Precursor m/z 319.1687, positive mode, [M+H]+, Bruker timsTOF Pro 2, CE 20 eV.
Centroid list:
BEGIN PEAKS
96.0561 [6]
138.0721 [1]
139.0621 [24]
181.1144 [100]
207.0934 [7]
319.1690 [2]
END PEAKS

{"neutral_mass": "318.1604", "precursor_ion": "C15H20FN6O+", "fragments": "207.0934 C11H12FN2O+, 181.1144 C10H14FN2+, 139.0621 C5H7N4O+", "formula": "C15H19FN6O", "rdbe": "9", "groups": "aniline nitrogen, urea, benzene ring, piperazine, aryl fluoride", "smiles": "C1CN(C(=O)NCc2ncn(C)n2)CCN1c1ccccc1F"}
